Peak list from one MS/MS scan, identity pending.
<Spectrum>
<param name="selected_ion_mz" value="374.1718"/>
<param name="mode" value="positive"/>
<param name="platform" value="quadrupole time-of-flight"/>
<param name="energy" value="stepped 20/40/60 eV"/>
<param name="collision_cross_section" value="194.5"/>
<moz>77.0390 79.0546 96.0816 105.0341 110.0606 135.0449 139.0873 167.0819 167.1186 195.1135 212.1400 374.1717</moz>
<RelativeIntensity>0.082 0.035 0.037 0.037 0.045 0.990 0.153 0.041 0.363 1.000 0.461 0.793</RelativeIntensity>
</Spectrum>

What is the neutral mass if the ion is [M+H]+? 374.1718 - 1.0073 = 373.1645 Da.
Entry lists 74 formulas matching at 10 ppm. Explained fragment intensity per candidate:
C12H23N9O3S +0.2 ppm, 99%
C16H24FN3O6 -1.0 ppm, 99%
C19H23N3O5 +2.0 ppm, 99%
C14H24ClN7O3 +4.3 ppm, 99%
Tie-break: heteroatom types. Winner C19H23N3O5 (+2.0 ppm, RDBE 10); runner-up C12H23N9O3S needs more element kinds.
Main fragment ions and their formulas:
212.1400 C10H18N3O2+, loss of C9H6O3
195.1135 C10H15N2O2+, loss of C9H9NO3
167.1186 C9H15N2O+, loss of C10H9NO4
139.0873 C7H11N2O+, loss of C12H13NO4
135.0449 C8H7O2+, loss of C11H17N3O3; methylenedioxybenzyl or methoxybenzoyl
110.0606 C6H8NO+, loss of C13H16N2O4
77.0390 C6H5+, loss of C13H19N3O5; phenyl
Formula C19H23N3O5 - structure O=C(Cc1ccc2c(c1)OCO2)NCCCN1C(=O)NC2(CCCC2)C1=O.
